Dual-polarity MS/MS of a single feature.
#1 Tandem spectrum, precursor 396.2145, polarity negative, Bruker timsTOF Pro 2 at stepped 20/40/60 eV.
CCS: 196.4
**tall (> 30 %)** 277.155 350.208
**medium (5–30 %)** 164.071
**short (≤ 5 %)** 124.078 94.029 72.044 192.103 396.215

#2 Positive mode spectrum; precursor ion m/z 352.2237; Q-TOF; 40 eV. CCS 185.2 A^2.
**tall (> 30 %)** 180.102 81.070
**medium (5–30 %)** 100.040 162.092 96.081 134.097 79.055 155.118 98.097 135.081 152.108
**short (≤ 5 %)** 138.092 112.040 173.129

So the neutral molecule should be 351.2163 from 396.2145 as [M+HCOO]-, 351.2164 from 352.2237 as [M+H]+.
1. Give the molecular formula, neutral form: C18H29N3O4
2. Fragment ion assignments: from the [M+HCOO]- precursor, 350.208 C18H28N3O4-; 277.155 C15H21N2O3-; 164.071 C9H10NO2-
3. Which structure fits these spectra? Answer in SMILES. CNC(=O)CC1(O)CCCN(C(=O)CCc2ncc(C(C)(C)C)o2)C1
